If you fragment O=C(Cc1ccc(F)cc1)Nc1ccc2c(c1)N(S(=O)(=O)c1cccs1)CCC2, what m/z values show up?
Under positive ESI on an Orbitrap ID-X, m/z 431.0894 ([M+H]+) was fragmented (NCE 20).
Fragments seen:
strong (>30%): 283.1244 [C17H16FN2O+] 431.0892 [C21H20FN2O3S2+]
medium (5-30%): 231.0951 284.1321 [C17H17FN2O+] 367.1271
weak (<5%): 147.0915 [C9H11N2+] 259.0349
